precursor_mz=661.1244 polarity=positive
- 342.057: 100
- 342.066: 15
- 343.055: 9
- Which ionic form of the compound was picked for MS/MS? [2M+Na]+
- Which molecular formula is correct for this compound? C16H14FNO3S
- Instrument: Bruker timsTOF Pro 2
- Collision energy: 40 eV
- CCS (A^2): 290.4
